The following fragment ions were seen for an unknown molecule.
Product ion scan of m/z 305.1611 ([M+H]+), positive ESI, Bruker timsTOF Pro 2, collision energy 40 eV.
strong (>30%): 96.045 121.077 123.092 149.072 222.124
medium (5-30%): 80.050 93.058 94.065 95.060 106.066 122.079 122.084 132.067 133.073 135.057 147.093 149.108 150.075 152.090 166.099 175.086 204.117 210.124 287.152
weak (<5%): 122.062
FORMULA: C15H20N4O3
SMILES: Cc1cc(CNC(=O)c2c3c(nn2C)C(C)OC(C)C3)on1
